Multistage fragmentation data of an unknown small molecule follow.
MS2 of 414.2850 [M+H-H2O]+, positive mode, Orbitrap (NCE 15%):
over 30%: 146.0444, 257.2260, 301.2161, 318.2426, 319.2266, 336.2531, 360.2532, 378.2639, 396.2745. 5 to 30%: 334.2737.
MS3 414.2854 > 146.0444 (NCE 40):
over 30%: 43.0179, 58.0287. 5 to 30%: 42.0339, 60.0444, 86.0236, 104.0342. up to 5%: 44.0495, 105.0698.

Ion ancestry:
C22H40NO6+ -(C17H32O2)-> C5H8NO4+
Question: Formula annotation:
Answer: C22H41NO7
Question: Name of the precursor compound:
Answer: Fumifungin
Question: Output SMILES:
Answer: CCCCCCC(O)CCCCCCC=CC(O)C(OC(C)=O)C(O)C(N)C(=O)O
